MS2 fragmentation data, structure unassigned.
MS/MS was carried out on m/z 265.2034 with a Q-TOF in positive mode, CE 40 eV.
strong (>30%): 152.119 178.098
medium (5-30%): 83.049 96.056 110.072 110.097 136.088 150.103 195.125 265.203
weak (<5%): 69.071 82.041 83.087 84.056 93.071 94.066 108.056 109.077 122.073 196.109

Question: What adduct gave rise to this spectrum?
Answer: [M+H]+
Question: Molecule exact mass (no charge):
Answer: 264.1950
Question: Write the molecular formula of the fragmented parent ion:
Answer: C14H25N4O+
Question: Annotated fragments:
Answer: 178.098 C9H12N3O+; 152.119 C8H14N3+; 96.056 C4H6N3+
Question: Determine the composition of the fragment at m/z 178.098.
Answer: C9H12N3O+
Question: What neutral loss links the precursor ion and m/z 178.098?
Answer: C5H13N
Question: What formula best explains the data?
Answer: C14H24N4O
Question: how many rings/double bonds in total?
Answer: 5
Question: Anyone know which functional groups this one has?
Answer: amide
Question: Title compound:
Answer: 6,6-dimethyl-N-(pentan-3-yl)-5H,6H,7H,8H-[1,2,4]triazolo[4,3-a]pyridine-3-carboxamide
Question: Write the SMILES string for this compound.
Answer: CCC(CC)NC(=O)c1nnc2n1CC(C)(C)CC2
